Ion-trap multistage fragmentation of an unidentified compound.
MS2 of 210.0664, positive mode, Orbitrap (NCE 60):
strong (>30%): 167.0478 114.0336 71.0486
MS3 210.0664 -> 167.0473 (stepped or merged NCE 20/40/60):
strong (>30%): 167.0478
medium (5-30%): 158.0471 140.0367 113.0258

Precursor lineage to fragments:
C12H8N3O+ -(C2H3O)-> C10H5N3+
ADDUCT: [M+H-H2O]+
FORMULA: C12H9N3O2
SMILES: Cc1cc(C(=O)O)nn1-c1cccc(C#N)c1
